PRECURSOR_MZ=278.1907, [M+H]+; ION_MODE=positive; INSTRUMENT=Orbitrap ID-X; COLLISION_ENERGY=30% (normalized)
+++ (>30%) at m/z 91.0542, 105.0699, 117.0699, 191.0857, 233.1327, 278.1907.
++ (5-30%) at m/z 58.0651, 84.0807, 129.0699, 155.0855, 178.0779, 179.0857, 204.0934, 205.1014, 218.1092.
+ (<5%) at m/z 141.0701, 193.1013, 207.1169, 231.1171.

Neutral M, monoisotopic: 277.1830. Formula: C20H23N. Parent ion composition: C20H24N+. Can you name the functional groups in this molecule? tertiary amine, benzene ring. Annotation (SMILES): CN(C)CCC=C1c2ccccc2CCc2ccccc21. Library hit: amitriptyline.
